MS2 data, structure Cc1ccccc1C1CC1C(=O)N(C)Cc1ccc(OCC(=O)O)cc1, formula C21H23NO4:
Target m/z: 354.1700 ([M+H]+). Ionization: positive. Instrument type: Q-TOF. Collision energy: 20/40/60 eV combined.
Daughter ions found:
[77.039, 5]; [107.050, 87]; [131.086, 3]; [141.070, 4]; [144.058, 4]; [159.081, 20]; [165.055, 100]; [202.123, 5]; [354.170, 5]
Collision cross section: 188.5
